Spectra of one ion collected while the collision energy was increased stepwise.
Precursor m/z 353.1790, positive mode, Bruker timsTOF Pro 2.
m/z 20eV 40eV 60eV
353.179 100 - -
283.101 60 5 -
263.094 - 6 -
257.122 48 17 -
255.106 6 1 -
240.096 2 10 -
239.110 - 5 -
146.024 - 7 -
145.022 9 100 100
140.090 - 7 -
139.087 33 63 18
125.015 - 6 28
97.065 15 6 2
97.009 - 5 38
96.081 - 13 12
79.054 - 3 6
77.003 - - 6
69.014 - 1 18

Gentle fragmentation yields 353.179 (C17H23F2N4O2+) as the main ion, while stronger fragmentation makes 145.022 (C5H3F2N2O+) the main ion.
What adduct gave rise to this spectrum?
[M+H]+
Formula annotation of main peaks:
283.101 C12H13F2N4O2+; 257.122 C11H15F2N4O+; 240.096 C11H12F2N3O+; 145.022 C5H3F2N2O+; 125.015 C5H2FN2O+; 97.065 C6H9O+; 96.081 C6H10N+
State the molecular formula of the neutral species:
C17H22F2N4O2
SMILES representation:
C1CC2CN(C(=O)CC3(C)CC3)CC1N2C(=O)c1cc(C(F)F)[nH]n1
